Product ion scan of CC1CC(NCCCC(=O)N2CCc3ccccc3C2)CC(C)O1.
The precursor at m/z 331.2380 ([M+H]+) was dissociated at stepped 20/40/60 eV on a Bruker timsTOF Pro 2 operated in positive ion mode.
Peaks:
• 331.2387|303
• 202.1233|999
• 160.0763|190
• 142.0658|281
• 134.0969|65
• 117.0704|108
• 115.0547|74
• 98.0604|34
